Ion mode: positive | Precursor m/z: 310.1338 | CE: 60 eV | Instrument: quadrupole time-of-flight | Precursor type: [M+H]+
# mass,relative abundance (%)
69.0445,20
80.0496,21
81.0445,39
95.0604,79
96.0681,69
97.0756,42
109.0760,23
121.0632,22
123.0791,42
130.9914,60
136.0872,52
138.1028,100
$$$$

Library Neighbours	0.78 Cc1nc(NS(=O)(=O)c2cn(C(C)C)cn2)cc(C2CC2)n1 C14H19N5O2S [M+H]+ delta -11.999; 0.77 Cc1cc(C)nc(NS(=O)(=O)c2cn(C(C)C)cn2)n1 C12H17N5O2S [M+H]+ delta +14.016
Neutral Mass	309.1259
Candidate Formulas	C7H18F3N5O5 (+1.7 ppm), C13H19N5O2S (+1.9 ppm), C9H19N5O7 (-6.2 ppm), C10H23N5O2S2 (-9.0 ppm); 34 CHNOPSFCl formulas within 10 ppm
Formula	C13H19N5O2S
Groups	sulfonamide, imidazole, pyrimidine
Smiles	CCc1cc(NS(=O)(=O)c2cn(C(C)C)cn2)nc(C)n1
